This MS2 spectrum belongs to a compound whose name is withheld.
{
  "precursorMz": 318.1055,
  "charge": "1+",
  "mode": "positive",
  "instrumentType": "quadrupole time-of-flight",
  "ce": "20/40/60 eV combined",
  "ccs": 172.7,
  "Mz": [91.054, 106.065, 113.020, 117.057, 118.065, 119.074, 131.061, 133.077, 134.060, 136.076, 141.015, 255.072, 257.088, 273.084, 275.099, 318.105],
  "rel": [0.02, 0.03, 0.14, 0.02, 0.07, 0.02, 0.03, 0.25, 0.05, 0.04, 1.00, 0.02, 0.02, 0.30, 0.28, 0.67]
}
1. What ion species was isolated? [M+H]+
2. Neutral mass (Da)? 317.0976
3. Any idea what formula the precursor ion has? C16H14F2N3O2+
4. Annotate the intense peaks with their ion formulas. 275.099 C15H13F2N2O+, 273.084 C15H11F2N2O+, 141.015 C7H3F2O+, 133.077 C8H9N2+, 113.020 C6H3F2+
5. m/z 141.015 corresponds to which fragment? C7H3F2O+
6. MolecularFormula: C16H13F2N3O2
7. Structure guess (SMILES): NC(=O)N1CCc2cc(NC(=O)c3c(F)cccc3F)ccc21
8. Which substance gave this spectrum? 5-(2,6-difluorobenzamido)-2,3-dihydro-1H-indole-1-carboxamide
